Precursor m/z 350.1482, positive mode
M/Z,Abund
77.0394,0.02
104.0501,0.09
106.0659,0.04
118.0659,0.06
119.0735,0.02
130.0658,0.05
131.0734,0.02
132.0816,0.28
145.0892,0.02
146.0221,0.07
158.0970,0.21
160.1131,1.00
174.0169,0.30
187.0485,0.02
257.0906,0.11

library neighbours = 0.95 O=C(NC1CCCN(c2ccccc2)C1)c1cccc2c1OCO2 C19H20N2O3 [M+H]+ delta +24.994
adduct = [M+H]+
formula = C18H18F3N3O
precursor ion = C18H19F3N3O+
smiles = O=C(NC1CCCN(c2ccccc2)C1)c1ccncc1C(F)(F)F
instrument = Bruker timsTOF Pro 2
collision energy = 40 eV
ccs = 181.4
